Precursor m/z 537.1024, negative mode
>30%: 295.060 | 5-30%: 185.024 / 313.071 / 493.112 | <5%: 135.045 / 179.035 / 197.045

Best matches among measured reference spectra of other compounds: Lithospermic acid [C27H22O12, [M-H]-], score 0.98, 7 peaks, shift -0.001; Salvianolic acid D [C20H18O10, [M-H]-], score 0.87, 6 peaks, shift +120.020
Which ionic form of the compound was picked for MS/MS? [M-H]-
Which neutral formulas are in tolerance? C19H23ClF3N6O5P (-2.1 ppm), C27H22O12 (-2.7 ppm), C16H28Cl2N4O12 (+3.0 ppm), C25H25Cl2FN2O6 (+4.3 ppm), C20H21ClF5N6O2P (+4.5 ppm); 358 CHNOPSFCl formulas within 5 ppm
Neutral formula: C27H22O12
Structure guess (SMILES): c1(C2Oc3c(O)ccc(C=CC(=O)O)c3C2C(=O)OC(Cc2ccc(O)c(O)c2)C(=O)O)ccc(O)c(O)c1
Instrument: Orbitrap ID-X
Which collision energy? NCE 15%
